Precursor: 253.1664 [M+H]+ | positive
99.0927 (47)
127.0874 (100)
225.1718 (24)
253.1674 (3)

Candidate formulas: C12H20N4O2 (+2.0 ppm), C10H25N2O3P (-4.6 ppm), C11H25ClN2O2 (-5.3 ppm), C7H21ClN8 (+5.4 ppm), C11H24O6 (+7.3 ppm); 6 CHNOPSFCl formulas within 10 ppm
Best-fit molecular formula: C12H20N4O2
Which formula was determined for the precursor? C12H21N4O2+
What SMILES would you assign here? n1nc(CN2CCNC(=O)C2C)oc1C(C)(C)C
MS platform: Bruker timsTOF Pro 2
Which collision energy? 20 eV
CCS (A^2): 166.2
